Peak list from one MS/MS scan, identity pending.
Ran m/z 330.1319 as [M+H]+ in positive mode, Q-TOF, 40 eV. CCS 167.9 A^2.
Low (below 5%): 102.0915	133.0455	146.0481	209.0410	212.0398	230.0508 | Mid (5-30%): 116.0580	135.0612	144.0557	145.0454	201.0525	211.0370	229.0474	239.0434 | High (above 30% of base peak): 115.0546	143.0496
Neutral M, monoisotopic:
329.1239
Molecular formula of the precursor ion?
C16H19F3NO3+
Fragmentation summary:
229.0474 C11H8F3O2+, 211.0370 C11H6F3O+, 145.0454 C7H7F2O+, 143.0496 C10H7O+, 115.0546 C9H7+
Identify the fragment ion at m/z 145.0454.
C7H7F2O+
Which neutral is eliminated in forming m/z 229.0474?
C5H11NO
Best-fit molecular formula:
C16H18F3NO3
RDBE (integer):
7
Identify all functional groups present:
amide, benzene ring, trifluoromethyl
Identify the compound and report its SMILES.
O=C(NCC1CCOC1)C1CC1c1ccccc1OC(F)(F)F
